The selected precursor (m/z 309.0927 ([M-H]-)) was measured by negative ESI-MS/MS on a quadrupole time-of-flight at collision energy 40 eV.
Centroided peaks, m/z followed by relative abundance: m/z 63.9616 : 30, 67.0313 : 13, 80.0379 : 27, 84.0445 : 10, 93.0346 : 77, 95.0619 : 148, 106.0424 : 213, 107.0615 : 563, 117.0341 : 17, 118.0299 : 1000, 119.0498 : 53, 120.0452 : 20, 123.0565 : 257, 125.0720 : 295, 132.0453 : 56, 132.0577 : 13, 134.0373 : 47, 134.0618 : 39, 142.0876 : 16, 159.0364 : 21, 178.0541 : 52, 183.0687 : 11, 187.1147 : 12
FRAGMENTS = 178.0541 C6H12NO3S-, 134.0618 C8H8NO-, 132.0453 C8H6NO-, 118.0299 C7H4NO-
FORMULA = C14H18N2O4S
RDBE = 7
GROUPS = sulfonamide; benzene ring
NAME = 1-(1,2-benzoxazol-3-yl)-N-(oxepan-4-yl)methanesulfonamide
SMILES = O=S(=O)(Cc1noc2ccccc12)NC1CCCOCC1
